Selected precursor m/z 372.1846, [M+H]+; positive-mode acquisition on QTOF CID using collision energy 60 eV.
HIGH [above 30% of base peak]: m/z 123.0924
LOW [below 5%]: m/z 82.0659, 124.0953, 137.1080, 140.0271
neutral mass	371.1764
fragments	123.0924 C7H11N2+
formula	C21H26ClN3O
groups	amide, benzene ring, pyrazole, aryl chloride
smiles	Cc1nn(C)c(C)c1CCC(=O)N1CC2(CCCC2)c2cccc(Cl)c21
